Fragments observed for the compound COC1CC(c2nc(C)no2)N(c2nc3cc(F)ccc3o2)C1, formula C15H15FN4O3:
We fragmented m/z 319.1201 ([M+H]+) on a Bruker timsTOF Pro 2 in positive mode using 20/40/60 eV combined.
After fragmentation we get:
strong (>30%): 319.1207 235.0889 203.0622
medium (5-30%): 176.0520 111.0245 83.0298
weak (<5%): 177.0483 175.0646 155.0612 148.0562
Collision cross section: 168.6
